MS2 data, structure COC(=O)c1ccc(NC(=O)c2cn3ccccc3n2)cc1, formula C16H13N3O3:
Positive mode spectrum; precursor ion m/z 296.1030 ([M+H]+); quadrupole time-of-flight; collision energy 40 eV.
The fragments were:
Ion m/z | Intensity | Ion
81.071 | 3 | 
90.034 | 7 | C6H4N+
112.112 | 6 | 
117.046 | 34 | C7H5N2+
145.041 | 100 | C8H5N2O+
278.093 | 3 | C16H12N3O2+
Collision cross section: 171.2
